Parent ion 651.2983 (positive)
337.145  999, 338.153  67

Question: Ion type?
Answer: [2M+Na]+
Question: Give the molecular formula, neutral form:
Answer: C17H19FN4O
Question: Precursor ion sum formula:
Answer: C34H38F2N8NaO2+
Question: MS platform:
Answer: Bruker timsTOF Pro 2
Question: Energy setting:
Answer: stepped 20/40/60 eV
Question: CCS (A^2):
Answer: 238.9
